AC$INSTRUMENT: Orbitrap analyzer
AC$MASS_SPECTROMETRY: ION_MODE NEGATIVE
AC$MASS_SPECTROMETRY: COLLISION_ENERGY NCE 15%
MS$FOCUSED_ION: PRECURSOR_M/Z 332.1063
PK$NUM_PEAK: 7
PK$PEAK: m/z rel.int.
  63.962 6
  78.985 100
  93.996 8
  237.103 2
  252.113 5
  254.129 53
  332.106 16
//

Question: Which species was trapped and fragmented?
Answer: [M-H]-
Question: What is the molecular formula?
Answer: C16H19N3O3S
Question: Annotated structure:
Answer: Cc1ccc(N(CC(=O)NCc2ccncc2)S(C)(=O)=O)cc1
